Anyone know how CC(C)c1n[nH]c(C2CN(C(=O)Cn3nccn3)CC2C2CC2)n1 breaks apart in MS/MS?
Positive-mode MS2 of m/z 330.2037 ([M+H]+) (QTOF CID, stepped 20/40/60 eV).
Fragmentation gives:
<MZ>82.041 110.097 112.087 122.097 138.103 150.103 162.103 176.118 188.119 191.133 192.150 204.150 221.177 233.177 330.205</MZ>
<abundance>3 4 9 3 5 7 4 5 3 3 25 10 31 3 100</abundance>
<label>"C3H4N3+" "C7H12N+" "C5H10N3+" "C8H12N+" "C7H12N3+" "C8H12N3+" "C9H12N3+" "C10H14N3+" "C11H14N3+" "" "C11H18N3+" "C12H18N3+" "C12H21N4+" "C13H21N4+" "C16H24N7O+"</label>
